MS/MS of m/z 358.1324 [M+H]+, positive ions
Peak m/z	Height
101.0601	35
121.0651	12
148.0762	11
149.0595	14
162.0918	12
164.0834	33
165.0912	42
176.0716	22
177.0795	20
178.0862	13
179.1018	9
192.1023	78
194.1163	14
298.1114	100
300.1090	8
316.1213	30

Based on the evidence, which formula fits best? C16H23NO6S. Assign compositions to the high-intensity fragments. 298.1114 C14H20NO4S+; 192.1023 C11H14NO2+; 165.0912 C10H13O2+; 164.0834 C10H12O2+; 101.0601 C5H9O2+. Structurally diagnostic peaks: 121.0651 = methoxybenzyl. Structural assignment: COc1cc2c(cc1OC)CN(S(=O)(=O)CCCOC(C)=O)CC2. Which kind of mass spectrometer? Bruker timsTOF Pro 2. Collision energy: stepped 20/40/60 eV. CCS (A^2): 179.8.
